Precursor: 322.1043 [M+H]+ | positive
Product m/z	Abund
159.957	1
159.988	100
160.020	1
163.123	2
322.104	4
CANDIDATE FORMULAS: C15H19N3OS2 (+0.2 ppm), C15H11N7O2 (-1.2 ppm), C13H24NO2PS2 (-4.9 ppm); 31 CHNOPSFCl formulas within 5 ppm
FORMULA: C15H19N3OS2
FRAGMENTS: 159.988 C5H6NOS2+
GROUPS: amide; aniline nitrogen; thioether; benzene ring; piperazine
SMILES: O=C(CSC1=NCCS1)N1CCN(c2ccccc2)CC1
NAME: 2-(4,5-dihydro-1,3-thiazol-2-ylsulfanyl)-1-(4-phenylpiperazin-1-yl)ethanone
INSTRUMENT: Orbitrap ID-X
COLLISION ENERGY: 20% (normalized)
